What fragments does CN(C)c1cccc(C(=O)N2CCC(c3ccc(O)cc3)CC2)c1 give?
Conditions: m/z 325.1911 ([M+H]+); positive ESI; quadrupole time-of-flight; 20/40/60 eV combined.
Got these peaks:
{"x": [77.0394,79.0551,91.0546,104.0501,105.0577,107.0497,120.0813,133.0652,148.0764,161.0970,176.0713,204.1029,325.1923],
 "I": [7,6,6,3,8,17,42,3,45,4,4,3,100],
 "label": ["C6H5+","C6H7+","C7H7+","C7H6N+","C7H7N+","C7H7O+","C8H10N+","C9H9O+","C9H10NO+","C11H13O+","C10H10NO2+","C12H14NO2+","C20H25N2O2+"]}
